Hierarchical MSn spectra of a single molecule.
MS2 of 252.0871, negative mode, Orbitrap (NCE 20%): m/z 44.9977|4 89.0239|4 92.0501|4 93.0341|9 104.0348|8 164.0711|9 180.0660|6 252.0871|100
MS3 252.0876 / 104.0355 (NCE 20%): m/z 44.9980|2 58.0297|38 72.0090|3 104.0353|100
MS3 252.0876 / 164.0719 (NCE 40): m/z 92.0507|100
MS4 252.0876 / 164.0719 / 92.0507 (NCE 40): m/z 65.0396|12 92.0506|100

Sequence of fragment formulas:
C12H14NO5-, minus C9H8O2 gives C3H6NO3-
C12H14NO5-, minus C3H4O3 gives C9H10NO2-
1. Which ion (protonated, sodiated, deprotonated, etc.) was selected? [M-H]-
2. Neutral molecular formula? C12H15NO5
3. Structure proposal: CC(Oc1ccccc1)C(=O)NCC(O)C(=O)O
